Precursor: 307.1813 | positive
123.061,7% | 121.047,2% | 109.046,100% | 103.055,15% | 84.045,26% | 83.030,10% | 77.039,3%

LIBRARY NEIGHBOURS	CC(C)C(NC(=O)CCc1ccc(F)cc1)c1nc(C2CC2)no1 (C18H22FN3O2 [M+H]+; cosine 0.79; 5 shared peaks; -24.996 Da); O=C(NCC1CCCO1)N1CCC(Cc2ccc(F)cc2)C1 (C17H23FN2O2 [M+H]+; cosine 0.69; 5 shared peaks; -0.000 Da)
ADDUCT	[M+H]+
CANDIDATE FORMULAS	C17H23FN2O2 (-1.1 ppm), C12H23F5N2O (+3.2 ppm), C10H23FN8S (-3.3 ppm), C19H27ClO (-3.3 ppm), C14H27ClN2O3 (+9.8 ppm); 18 CHNOPSFCl formulas within 10 ppm
FORMULA	C17H23FN2O2
NAME	N-[1-(4-fluorophenyl)-3,3-dimethylbutyl]-5-oxopyrrolidine-2-carboxamide
SMILES	C1CC(=O)NC1C(=O)NC(CC(C)(C)C)c1ccc(F)cc1
INSTRUMENT	Bruker timsTOF Pro 2
COLLISION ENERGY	60 eV
CCS	202.6
